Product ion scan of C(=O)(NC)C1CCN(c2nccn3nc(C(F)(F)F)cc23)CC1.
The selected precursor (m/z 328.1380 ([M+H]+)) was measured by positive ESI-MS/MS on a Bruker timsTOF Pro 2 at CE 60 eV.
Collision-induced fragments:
# +++ (above 30% of base peak)
215.0542 [C8H6F3N4+]
# ++ (5-30%)
141.0262 146.0590 154.0215 159.0168 161.0327 168.0376 172.0745 174.0280 186.0280 [C7H3F3N3+] 187.0351 188.0431 [C7H5F3N3+] 195.0484 227.0540 [C9H6F3N4+] 239.0542 [C10H6F3N4+] 241.0701 [C10H8F3N4+]
